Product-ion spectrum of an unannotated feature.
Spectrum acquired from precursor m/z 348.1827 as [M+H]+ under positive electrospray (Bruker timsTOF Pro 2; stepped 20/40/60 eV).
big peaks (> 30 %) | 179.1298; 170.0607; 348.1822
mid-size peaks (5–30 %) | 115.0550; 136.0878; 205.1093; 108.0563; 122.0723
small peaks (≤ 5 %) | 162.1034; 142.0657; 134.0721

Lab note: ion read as [M+H]+, so M = 348.1827 - 1.0073 = 347.1754 Da.
Neutral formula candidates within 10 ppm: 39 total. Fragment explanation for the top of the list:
C17H22FN5O2 -0.9 ppm, 100%
C20H21N5O +2.3 ppm, 100%
C18H26N3O2P -2.4 ppm, 100%
Candidate C20H21N5O preferred (+2.3 ppm, RDBE 13); candidates such as C17H22FN5O2 achieve the same coverage only with more heteroatom kinds.
Fragments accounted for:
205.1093 C10H13N4O+, loss of C10H9N
179.1298 C9H15N4+, loss of C11H7NO
170.0607 C11H8NO+, loss of C9H14N4
136.0878 C7H10N3+, loss of C13H12N2O
108.0563 C5H6N3+, loss of C15H16N2O
Substructures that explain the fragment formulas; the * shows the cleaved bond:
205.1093 *C(=O)N1CCCN(c2cccnn2)CC1
179.1298 *N1CCCN(c2cccnn2)CC1
170.0607 *C(=O)c1ccc(-c2ccccc2)[nH]1
Candidate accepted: c1cnnc(N2CCCN(C(=O)c3ccc(-c4ccccc4)[nH]3)CC2)c1, C20H21N5O.
